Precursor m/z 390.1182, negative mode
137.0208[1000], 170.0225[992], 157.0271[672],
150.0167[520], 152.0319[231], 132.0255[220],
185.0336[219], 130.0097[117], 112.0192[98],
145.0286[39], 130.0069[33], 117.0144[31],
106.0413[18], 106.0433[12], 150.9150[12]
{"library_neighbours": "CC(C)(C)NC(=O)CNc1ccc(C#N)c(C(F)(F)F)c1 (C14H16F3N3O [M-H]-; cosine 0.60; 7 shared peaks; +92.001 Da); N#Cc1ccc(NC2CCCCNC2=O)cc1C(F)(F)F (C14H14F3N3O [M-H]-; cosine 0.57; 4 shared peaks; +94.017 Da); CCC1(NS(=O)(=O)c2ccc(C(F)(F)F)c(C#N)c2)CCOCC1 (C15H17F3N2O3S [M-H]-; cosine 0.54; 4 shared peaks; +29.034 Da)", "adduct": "[M-H]-", "candidate_formulas": "C18H16F3N5O2 (-0.3 ppm), C12H26FN3O6S2 (+2.0 ppm), C13H27FNO7PS (+6.4 ppm); 127 CHNOPSFCl formulas within 10 ppm", "formula": "C18H16F3N5O2", "fragments": "145.0286 C9H5O2-; 112.0192 C8H2N-", "groups": "amide; methoxy; benzene ring; trifluoromethyl", "smiles": "COc1ccccc1CNC(=O)Cn1nnc(-c2cccc(C(F)(F)F)c2)n1", "name": "N-[(2-methoxyphenyl)methyl]-2-{5-[3-(trifluoromethyl)phenyl]-2H-1,2,3,4-tetrazol-2-yl}acetamide", "instrument": "Bruker timsTOF Pro 2", "collision_energy": "60 eV", "ccs": "191.8"}
